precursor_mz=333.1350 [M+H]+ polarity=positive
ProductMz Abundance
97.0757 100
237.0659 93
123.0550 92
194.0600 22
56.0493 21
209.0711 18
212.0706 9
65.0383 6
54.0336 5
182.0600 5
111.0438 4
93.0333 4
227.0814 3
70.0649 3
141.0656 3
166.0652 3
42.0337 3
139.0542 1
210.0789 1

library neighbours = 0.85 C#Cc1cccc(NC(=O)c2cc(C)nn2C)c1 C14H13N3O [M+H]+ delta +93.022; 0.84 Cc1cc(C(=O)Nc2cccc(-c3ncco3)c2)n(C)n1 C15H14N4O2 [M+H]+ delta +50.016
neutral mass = 332.1273
formula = C19H16N4O2
fragments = 237.0659 C14H9N2O2+; 209.0711 C13H9N2O+; 194.0600 C13H8NO+; 123.0550 C6H7N2O+; 97.0757 C5H9N2+
groups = amide; benzene ring; pyrazole
smiles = Cc1cc(C(=O)Nc2cccc(-c3nc4ccccc4o3)c2)n(C)n1
instrument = Orbitrap ID-X
collision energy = NCE 60%
